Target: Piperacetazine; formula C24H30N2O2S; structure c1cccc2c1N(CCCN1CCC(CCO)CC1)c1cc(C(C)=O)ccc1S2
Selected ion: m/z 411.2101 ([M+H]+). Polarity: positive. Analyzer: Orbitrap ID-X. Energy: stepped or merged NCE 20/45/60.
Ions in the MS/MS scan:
Peak,mz,Int.,Annotation
1,411.2118,22,C24H31N2O2S+
2,254.0643,8,C15H12NOS+
3,240.0486,7,C14H10NOS+
4,222.0921,8,C15H12NO+
5,170.1541,100,C10H20NO+
6,142.1227,92,C8H16NO+
7,128.1069,23,C7H14NO+
8,124.1120,7,C8H14N+
9,112.1120,7,C7H14N+
10,96.0805,11,C6H10N+
11,70.0649,14,C4H8N+
12,44.0494,13,C2H6N+
